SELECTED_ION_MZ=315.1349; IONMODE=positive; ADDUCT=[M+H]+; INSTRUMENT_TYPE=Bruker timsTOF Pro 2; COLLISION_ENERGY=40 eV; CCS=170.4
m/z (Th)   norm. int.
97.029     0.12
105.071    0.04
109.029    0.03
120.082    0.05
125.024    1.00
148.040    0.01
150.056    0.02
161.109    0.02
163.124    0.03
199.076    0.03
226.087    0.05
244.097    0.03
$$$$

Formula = C17H18N2O4
Rdbe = 10
Smiles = Cc1cccc(C2C(=O)NCCN2Cc2occc2C(=O)O)c1
